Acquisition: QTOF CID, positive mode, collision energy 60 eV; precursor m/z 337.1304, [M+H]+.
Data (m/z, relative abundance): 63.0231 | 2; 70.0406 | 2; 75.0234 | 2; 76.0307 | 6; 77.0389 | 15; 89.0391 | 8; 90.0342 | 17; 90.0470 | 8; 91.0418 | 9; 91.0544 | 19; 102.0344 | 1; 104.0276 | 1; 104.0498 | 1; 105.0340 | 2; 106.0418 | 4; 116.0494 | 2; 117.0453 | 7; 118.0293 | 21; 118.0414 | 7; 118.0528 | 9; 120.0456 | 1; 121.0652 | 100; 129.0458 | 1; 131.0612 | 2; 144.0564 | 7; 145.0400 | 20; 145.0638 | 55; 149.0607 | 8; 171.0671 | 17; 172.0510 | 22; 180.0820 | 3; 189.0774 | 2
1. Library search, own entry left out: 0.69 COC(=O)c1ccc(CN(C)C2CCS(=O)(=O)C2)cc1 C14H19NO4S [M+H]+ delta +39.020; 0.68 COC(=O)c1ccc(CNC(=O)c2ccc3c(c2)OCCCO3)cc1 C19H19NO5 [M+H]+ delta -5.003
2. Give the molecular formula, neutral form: C18H16N4O3
3. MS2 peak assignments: 172.0510 C9H6N3O+; 121.0652 C8H9O+; 118.0293 C7H4NO+
4. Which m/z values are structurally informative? 91.0544 = benzyl/tropylium, 77.0389 = phenyl
5. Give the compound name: methyl 4-({[4-(1H-1,2,4-triazol-1-yl)phenyl]formamido}methyl)benzoate
6. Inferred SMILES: COC(=O)c1ccc(CNC(=O)c2ccc(-n3cncn3)cc2)cc1
